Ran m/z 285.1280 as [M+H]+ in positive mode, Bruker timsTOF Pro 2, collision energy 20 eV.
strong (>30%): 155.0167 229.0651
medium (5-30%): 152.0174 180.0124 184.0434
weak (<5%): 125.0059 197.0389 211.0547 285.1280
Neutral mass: 284.1195
Q: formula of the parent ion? C13H21N2O3S+
Formula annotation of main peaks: 229.0651 C9H13N2O3S+, 184.0434 C8H10NO2S+, 180.0124 C8H6NO2S+, 155.0167 C7H7O2S+, 152.0174 C7H6NOS+
Can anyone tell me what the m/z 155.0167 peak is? C7H7O2S+
Losses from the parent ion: C4H8 (butene) to 229.0651
Suggest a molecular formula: C13H20N2O3S
Determine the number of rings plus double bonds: 5
What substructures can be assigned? ester, amide, methoxy, tertiary amine, thiophene
Top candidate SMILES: COC(=O)c1sccc1CN(CC(N)=O)C(C)(C)C
Record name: methyl 3-{[tert-butyl(carbamoylmethyl)amino]methyl}thiophene-2-carboxylate
